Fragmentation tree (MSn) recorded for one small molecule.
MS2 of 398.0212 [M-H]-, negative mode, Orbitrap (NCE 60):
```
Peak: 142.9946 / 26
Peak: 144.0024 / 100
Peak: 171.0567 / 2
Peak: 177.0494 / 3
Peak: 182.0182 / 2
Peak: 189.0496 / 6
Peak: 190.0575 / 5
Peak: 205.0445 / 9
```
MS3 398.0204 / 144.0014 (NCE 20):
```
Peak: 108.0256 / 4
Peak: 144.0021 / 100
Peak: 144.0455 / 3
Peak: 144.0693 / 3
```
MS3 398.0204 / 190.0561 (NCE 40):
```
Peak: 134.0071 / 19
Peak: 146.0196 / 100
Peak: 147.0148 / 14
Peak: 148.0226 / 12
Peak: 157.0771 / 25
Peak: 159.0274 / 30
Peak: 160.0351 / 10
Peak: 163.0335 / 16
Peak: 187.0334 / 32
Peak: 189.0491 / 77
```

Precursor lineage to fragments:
C16H14ClFN3O2S2-, minus C10H10N2O2S2 gives C6H4ClFN-
1. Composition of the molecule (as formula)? C16H15ClFN3O2S2
2. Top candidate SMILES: Cc1cc(-c2c(C)sc(C)c2S(=O)(=O)Nc2ccc(F)c(Cl)c2)n[nH]1
